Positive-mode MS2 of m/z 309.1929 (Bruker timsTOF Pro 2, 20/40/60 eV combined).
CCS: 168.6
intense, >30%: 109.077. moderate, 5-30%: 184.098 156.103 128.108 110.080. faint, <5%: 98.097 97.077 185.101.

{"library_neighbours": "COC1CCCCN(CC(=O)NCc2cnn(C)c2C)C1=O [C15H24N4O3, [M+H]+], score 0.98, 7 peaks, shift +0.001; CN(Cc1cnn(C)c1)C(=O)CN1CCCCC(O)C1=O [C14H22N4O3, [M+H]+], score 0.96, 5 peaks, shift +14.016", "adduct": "[M+H]+", "neutral_mass": "308.1848", "formula": "C15H24N4O3", "fragments": "184.098 C9H14NO3+, 156.103 C8H14NO2+, 109.077 C6H9N2+", "groups": "amide; lactam; methoxy; pyrazole", "smiles": "COC1CCCCN(CC(=O)NCc2cn(C)nc2C)C1=O"}
